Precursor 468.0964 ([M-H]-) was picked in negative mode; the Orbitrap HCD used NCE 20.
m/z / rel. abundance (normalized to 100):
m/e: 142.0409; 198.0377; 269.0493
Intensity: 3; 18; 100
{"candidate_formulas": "C32H17ClFN (+0.7 ppm), C25H19N5OS2 (+1.2 ppm), C13H23N7O8S2 (-2.7 ppm), C19H22Cl2FN7S (+3.9 ppm), C27H20ClN3OS (+4.5 ppm); 173 CHNOPSFCl formulas within 5 ppm", "formula": "C25H19N5OS2", "smiles": "CCC(Sc1nnc2c(n1)[nH]c1ccccc12)C(=O)N1c2ccccc2Sc2ccccc21", "name": "inauhzin"}
